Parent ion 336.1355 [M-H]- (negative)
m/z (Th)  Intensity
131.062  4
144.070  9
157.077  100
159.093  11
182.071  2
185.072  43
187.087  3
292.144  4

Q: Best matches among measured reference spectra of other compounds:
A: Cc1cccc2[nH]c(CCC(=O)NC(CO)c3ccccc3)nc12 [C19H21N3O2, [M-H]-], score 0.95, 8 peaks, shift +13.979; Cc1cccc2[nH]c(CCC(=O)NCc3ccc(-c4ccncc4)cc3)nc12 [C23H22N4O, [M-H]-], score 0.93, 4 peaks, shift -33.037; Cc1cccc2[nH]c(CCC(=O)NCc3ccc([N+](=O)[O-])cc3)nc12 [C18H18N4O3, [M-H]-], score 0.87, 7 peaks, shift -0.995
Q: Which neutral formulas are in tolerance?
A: C19H19N3O3 (+0.4 ppm), C16H23ClF3NO (+2.2 ppm), C10H24N7O2PS (-6.5 ppm), C7H16F5N9O (+8.8 ppm); 51 CHNOPSFCl formulas within 10 ppm
Q: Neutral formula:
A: C19H19N3O3
Q: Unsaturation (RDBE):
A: 12
Q: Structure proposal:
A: Cc1cccc2[nH]c(CCC(=O)NCc3cccc(C(=O)O)c3)nc12
Q: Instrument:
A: Bruker timsTOF Pro 2
Q: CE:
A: 40 eV
Q: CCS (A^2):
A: 174.9
